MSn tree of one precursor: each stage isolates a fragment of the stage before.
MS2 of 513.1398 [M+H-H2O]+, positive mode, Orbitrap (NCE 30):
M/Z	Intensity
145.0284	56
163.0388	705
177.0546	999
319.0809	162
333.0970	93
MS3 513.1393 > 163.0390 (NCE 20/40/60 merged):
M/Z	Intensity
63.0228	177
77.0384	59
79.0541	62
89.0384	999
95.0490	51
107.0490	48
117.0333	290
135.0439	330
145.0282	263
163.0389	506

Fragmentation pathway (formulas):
C26H25O11+ -(C17H18O8)-> C9H7O3+
What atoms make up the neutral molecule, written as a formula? C26H26O12
What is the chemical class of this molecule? Organic oxygen compounds / Organooxygen compounds
Biosynthetic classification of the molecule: Shikimates and Phenylpropanoids; Phenylpropanoids (C6-C3); Cinnamic acids and derivatives
Connectivity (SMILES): COc1cc(C=CC(=O)OC2CC(O)(C(=O)O)CC(O)C2OC(=O)C=Cc2ccc(O)c(O)c2)ccc1O
Name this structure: 4-Caffeoyl-5-feruloylquinic acid
Which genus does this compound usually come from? Coffea
